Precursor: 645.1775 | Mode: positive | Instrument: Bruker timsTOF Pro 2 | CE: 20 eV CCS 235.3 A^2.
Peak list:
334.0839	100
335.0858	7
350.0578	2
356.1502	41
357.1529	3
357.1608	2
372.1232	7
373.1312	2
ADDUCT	[2M+Na]+
FORMULA	C13H17N3O4S
